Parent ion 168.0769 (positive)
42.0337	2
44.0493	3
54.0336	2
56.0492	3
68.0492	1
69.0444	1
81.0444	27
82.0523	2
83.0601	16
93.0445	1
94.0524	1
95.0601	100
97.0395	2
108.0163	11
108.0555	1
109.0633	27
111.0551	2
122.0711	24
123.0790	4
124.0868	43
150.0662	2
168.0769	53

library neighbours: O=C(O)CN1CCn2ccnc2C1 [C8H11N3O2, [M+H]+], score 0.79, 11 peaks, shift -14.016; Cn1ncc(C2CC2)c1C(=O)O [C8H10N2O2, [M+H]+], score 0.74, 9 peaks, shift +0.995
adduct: [M+H]+
formula: C7H9N3O2
smiles: CN(CC(=O)O)c1cnccn1
instrument: Orbitrap ID-X
collision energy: 30% (normalized)
